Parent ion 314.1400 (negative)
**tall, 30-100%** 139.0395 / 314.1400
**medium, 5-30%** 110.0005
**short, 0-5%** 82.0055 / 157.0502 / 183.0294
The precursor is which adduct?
[M-H]-
Candidate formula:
C18H21NO4
Annotated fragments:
139.0395 C7H7O3-, 110.0005 C5H2O3-
Identify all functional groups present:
amide, benzene ring
Any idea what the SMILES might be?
O(CC)c1coc(C(=O)Nc2ccc(CCCC)cc2)cc1=O
Which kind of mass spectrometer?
Orbitrap ID-X
Collision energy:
20% (normalized)
